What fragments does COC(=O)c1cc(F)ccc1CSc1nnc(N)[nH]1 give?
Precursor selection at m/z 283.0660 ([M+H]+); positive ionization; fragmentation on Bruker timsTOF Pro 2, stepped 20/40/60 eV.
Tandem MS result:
<mz_values>283.066 251.040 167.051 137.041 109.045 83.030</mz_values>
<intensity_values>3 17 100 37 55 9</intensity_values>
<assignment>"C11H12FN4O2S+" "C10H8FN4OS+" "C9H8FO2+" "C8H6FO+" "C7H6F+" ""</assignment>
